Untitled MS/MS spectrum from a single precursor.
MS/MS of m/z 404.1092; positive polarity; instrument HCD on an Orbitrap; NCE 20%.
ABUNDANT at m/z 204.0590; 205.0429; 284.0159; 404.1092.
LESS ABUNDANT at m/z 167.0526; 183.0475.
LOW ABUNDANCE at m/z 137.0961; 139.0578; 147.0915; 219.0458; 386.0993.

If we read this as [M+H]+, the neutral should be 404.1092 - 1.0073 = 403.1019 Da.
Of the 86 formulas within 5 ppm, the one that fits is C19H21N3O3S2 (-1.3 ppm, RDBE 11).
Proposed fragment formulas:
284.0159 C10H10N3O3S2+, loss of C9H12
205.0429 C10H9N2OS+, loss of C9H13NO2S
204.0590 C10H10N3S+, loss of C9H12O3S
183.0475 C9H11O2S+, loss of C10H11N3OS
167.0526 C9H11OS+, loss of C10H11N3O2S
Our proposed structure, Cc1cc(C)c(S(=O)(=O)NCCn2nc(-c3cccs3)ccc2=O)cc1C, matches the formula C19H21N3O3S2.
